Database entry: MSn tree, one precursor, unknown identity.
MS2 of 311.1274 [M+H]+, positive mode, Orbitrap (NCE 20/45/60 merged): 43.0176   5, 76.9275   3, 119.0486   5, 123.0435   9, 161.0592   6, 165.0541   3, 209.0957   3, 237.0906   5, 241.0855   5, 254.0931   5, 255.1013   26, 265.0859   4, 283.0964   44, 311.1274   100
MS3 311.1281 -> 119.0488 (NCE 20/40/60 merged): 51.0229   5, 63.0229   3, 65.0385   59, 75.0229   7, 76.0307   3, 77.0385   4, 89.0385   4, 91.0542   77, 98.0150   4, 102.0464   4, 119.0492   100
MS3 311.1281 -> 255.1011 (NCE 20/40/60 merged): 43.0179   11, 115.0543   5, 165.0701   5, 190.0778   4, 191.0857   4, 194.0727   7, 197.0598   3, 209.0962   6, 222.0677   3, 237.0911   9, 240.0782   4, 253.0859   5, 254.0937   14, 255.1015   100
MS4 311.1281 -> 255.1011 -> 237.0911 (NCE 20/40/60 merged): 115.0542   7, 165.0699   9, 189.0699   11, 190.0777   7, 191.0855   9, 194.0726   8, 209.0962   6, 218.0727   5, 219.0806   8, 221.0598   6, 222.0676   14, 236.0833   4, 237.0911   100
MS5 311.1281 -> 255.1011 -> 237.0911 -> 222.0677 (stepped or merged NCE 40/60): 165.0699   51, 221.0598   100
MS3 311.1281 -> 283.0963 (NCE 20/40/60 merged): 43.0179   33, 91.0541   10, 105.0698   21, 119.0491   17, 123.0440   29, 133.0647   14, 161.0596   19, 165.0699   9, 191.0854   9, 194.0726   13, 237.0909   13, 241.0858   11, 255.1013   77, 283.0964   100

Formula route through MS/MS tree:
C19H19O4+ -(C3H4O)-> C16H15O3+ -(H2O)-> C16H13O2+ -(CH3)-> C15H10O2+
C19H19O4+ -(C2H4)-> C17H15O4+
Which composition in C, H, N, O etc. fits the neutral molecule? C19H18O4. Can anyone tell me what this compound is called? 8-ethoxy-6-(4-hydroxyphenyl)-1,3-dimethyl-4H-cyclohepta[c]furan-4-one. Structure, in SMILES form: CCOc1cc(-c2ccc(O)cc2)cc(=O)c2c(C)oc(C)c12.
